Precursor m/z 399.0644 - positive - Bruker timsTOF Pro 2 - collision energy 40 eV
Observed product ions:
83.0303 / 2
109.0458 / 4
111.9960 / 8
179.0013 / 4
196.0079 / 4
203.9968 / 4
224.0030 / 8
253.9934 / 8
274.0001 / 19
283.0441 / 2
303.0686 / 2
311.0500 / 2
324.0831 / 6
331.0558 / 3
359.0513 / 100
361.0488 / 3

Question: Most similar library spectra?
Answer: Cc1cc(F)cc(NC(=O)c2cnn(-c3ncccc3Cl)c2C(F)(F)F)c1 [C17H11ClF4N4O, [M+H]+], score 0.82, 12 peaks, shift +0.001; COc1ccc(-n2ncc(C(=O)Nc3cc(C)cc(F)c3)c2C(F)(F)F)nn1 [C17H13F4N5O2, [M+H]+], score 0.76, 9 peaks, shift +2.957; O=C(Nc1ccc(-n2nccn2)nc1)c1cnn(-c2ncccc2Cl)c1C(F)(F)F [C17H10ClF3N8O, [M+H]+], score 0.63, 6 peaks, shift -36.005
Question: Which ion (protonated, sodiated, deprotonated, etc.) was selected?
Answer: [M+H]+
Question: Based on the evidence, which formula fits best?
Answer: C17H11ClF4N4O
Question: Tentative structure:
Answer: Cc1ccc(F)c(NC(=O)c2cnn(-c3ncccc3Cl)c2C(F)(F)F)c1
